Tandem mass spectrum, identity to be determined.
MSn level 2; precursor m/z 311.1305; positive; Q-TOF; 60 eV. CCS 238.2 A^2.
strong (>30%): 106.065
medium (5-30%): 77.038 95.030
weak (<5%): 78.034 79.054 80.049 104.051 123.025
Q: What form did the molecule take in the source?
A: [M+H]+
Q: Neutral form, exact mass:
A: 310.1230
Q: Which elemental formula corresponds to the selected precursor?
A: C17H16FN4O+
Q: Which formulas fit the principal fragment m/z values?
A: 106.065 C7H8N+, 95.030 C6H4F+, 79.054 C6H7+, 78.034 C5H4N+, 77.038 C6H5+
Q: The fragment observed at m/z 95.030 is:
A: C6H4F+
Q: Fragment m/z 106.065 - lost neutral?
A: C10H8FN3O
Q: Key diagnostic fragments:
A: 77.038 = phenyl
Q: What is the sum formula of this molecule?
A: C17H15FN4O
Q: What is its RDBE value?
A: 12
Q: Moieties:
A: amide; benzene ring; pyridine; pyrazole; aryl fluoride
Q: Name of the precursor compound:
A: 4-fluoro-N-{1-[2-(pyridin-4-yl)ethyl]-1H-pyrazol-3-yl}benzamide
Q: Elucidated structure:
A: O=C(Nc1ccn(CCc2ccncc2)n1)c1ccc(F)cc1
